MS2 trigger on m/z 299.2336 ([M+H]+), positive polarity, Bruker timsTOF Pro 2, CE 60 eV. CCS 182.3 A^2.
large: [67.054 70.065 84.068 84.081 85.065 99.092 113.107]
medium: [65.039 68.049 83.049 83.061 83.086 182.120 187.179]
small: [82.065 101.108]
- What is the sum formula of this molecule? C16H30N2O3
- Detected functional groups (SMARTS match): amide; alcohol; tertiary amine; piperazine
- Give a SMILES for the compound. CC(C)(C)C(O)CN1CCN(C(=O)C2CCOCC2)CC1
